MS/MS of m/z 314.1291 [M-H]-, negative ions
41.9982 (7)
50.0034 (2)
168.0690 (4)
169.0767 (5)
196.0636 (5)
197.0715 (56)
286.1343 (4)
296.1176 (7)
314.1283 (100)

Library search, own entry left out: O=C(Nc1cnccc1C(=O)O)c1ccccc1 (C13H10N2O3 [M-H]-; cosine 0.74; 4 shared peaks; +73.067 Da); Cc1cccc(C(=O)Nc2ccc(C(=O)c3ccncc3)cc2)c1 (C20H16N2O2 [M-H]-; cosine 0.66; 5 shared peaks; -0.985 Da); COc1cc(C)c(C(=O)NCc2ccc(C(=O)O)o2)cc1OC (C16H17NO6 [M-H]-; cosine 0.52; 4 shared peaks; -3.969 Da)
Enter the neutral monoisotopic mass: 315.1372
Which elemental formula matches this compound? C20H17N3O
Losses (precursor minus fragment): H2O (water) to 296.1176; CO (carbon monoxide) to 286.1343
Is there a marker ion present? 41.9982 = cyanate
Anyone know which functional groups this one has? benzene ring; pyridine; imidazole
SMILES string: Cc1cc(C)c2[nH]c(=O)c(-c3[nH]cnc3-c3ccccc3)cc2c1
Putative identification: DIPQUO
Instrument: Orbitrap ID-X, MSn scans merged into one pseudo-MS2
CE: merged NCE 20/40/60
